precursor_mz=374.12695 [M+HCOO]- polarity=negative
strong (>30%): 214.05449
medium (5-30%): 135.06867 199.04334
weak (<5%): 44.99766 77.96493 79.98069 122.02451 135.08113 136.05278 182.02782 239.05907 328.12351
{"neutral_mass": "329.1297", "formula": "C15H23NO5S", "groups": "alcohol; methoxy; sulfonamide; benzene ring", "smiles": "COc1cc(C)c(C)cc1S(=O)(=O)NCC1(O)CCOCC1", "instrument": "Orbitrap ID-X", "collision_energy": "NCE 60%"}
